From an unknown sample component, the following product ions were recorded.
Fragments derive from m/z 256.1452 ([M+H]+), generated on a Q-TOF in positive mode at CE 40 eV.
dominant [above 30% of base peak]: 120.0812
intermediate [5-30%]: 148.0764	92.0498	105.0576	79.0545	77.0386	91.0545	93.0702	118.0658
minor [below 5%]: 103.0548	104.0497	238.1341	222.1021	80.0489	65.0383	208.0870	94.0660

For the [M+H]+ case the neutral comes to 256.1452 - 1.0073 = 255.1379 Da.
Formula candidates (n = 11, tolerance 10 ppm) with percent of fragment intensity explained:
C12H18FN3O2 -1.5 ppm, 98%
C15H17N3O +3.0 ppm, 98%
C13H22NO2P -3.5 ppm, 98%
C8H14FN9 +9.0 ppm, 87%
Tie-break: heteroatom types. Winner C15H17N3O (+3.0 ppm, RDBE 9); runner-up C12H18FN3O2 needs more element kinds.
Explaining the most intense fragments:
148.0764 C9H10NO+, loss of C6H8N2
120.0812 C8H10N+, loss of C7H8N2O
105.0576 C7H7N+, loss of C8H11N2O
92.0498 C6H6N+, loss of C9H12N2O
79.0545 C6H7+, loss of C9H11N3O
Portions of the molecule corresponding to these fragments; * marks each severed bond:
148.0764 *C(=O)c1cccc(N(C)C)c1
120.0812 *c1cccc(N(C)C)c1
92.0498 *c1ncccc1C
79.0545 *c1cccc(*)c1
ID: Cc1cccnc1NC(=O)c1cccc(N(C)C)c1  FORMULA: C15H17N3O
